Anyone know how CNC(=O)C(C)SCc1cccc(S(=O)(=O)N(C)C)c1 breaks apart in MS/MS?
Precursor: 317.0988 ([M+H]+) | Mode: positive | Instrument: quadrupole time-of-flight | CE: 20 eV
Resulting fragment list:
Product m/z;Relative intensity
317.0993;82
286.0572;11
258.0627;69
198.0593;100
155.0168;28
